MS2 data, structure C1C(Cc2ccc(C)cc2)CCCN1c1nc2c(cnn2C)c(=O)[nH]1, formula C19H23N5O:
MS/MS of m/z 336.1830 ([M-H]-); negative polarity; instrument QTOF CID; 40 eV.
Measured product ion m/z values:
tall, over 30%: 336.1832 [C19H22N5O-]. medium, 5 to 30%: 164.0579 [C6H6N5O-]	176.0581 [C7H6N5O-]	178.0730 [C7H8N5O-]	190.0736 [C8H8N5O-]	213.1394	230.1047 [C11H12N5O-]. short, up to 5%: 149.0465 [C6H5N4O-]	188.0574 [C8H6N5O-]	202.0738 [C9H8N5O-]	216.0893 [C10H10N5O-].
